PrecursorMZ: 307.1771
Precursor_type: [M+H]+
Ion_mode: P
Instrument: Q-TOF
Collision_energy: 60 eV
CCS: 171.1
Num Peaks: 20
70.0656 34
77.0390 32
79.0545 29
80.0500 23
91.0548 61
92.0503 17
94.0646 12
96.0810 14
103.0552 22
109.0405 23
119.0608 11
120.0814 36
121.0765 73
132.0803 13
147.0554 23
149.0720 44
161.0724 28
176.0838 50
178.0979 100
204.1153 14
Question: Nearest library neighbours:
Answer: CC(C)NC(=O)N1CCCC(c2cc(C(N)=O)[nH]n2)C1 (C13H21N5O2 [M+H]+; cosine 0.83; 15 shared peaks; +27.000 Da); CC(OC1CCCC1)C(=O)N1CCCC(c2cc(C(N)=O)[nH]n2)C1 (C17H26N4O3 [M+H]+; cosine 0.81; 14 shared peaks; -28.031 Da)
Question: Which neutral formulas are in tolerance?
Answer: C15H22N4O3 (+2.1 ppm), C13H24F2N4S (+2.8 ppm), C13H19FN8 (-6.0 ppm); 15 CHNOPSFCl formulas within 10 ppm
Question: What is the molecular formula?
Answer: C15H22N4O3
Question: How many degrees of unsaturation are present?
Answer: 7
Question: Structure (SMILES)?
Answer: C=CCOC(C)C(=O)N1CCCC(c2cc(C(N)=O)[nH]n2)C1
